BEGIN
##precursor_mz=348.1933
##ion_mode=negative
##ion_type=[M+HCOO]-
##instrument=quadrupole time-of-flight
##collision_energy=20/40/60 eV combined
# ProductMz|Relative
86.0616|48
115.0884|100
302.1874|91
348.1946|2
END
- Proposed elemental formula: C17H25N3O2
- Molecular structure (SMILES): CC1(CNC(=O)NCC(C)(C)C(N)=O)Cc2ccccc2C1
